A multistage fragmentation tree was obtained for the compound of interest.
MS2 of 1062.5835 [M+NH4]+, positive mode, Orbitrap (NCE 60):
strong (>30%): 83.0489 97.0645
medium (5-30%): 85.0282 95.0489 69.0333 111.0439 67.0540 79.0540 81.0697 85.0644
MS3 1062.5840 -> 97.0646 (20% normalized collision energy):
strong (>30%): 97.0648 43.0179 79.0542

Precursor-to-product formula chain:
C52H88NO21+ -(C46H79NO20)-> C6H9O+
formula	C52H84O21
class	Steroidal glycosides
smiles	O(C)C1C(O)C(OC2C(C)OC(OC3CCC4(C)C(=CCC5C4CCC4(C)C(C(C)OC6OC(COC7OC(CO)C(O)C(O)C7O)C(O)C(O)C6O)CCC54O)C3)CC2OC)OC(C)C1OC(=O)C(C)=CC
name	Hoodigoside O
reported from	Hoodia gordonii, Hoodia ruschii and others
